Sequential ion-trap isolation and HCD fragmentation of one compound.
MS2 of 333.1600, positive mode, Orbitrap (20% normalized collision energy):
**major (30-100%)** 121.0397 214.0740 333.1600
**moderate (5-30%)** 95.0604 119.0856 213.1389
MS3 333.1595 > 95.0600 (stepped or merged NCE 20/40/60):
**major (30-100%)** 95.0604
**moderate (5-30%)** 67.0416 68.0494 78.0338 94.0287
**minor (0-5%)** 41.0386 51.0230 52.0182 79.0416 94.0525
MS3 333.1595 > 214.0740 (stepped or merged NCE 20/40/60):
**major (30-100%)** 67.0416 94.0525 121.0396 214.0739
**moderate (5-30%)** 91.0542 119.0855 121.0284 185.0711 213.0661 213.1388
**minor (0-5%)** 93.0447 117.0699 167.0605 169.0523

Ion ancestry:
C21H21N2O2+ -(C16H14O2)-> C5H7N2+
C21H21N2O2+ -(C9H11)-> C12H10N2O2+
Adduct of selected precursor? [M+H]+. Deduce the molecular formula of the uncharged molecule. C21H20N2O2. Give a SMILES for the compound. CCc1ccccc1COc1ccccc1C(=O)Nc1cccnc1. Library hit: Ly93.
